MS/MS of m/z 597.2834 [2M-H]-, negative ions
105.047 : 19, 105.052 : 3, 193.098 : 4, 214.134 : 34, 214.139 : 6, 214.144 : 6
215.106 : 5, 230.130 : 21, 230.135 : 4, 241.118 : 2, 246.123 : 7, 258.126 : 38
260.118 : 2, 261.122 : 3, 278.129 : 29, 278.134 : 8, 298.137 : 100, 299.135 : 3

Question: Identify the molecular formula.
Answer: C14H19F2N3O2
Question: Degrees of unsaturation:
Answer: 6
Question: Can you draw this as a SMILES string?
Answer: c1c(C2CCCCC2)n[nH]c1C(=O)N1CC(O)(C(F)F)C1
Question: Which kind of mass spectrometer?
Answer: Bruker timsTOF Pro 2
Question: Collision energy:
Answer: 40 eV
Question: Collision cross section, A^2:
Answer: 241.8
